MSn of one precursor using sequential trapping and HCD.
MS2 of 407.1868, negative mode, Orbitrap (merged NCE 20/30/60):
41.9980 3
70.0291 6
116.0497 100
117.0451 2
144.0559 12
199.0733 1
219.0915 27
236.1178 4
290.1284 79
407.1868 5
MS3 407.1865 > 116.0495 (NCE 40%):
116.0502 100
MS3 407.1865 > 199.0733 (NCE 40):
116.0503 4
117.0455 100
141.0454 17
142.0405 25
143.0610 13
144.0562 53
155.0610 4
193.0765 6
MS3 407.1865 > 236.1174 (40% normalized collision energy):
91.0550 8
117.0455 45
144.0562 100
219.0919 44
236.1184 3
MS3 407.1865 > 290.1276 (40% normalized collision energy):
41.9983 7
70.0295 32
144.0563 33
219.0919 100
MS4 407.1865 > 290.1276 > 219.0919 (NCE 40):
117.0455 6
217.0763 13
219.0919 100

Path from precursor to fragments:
C26H23N4O- -(C8H7N)-> C18H16N3O- -(C3H5NO)-> C15H11N2-
Question: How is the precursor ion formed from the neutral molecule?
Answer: [M-H]-
Question: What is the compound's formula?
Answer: C26H24N4O
Question: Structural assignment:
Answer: c1cccc2nc(C(Cc3ccccc3)NC(=O)CCn3ccc4ccccc43)[nH]c12
